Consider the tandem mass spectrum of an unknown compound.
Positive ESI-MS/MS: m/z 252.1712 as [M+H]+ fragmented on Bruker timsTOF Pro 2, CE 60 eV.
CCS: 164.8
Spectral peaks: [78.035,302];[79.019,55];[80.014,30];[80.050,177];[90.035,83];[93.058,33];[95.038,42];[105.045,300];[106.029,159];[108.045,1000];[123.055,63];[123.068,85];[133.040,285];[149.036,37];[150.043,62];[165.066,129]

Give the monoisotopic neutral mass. 251.1634. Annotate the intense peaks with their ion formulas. 108.045 C6H6NO+, 105.045 C6H5N2+, 78.035 C5H4N+. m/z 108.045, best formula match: C6H6NO+. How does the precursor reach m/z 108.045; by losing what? C7H16N2O. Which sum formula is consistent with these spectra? C13H21N3O2. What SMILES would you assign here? CCC(CC)NC(=O)NCc1ccc(OC)nc1. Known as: 1-[(6-methoxypyridin-3-yl)methyl]-3-(pentan-3-yl)urea.
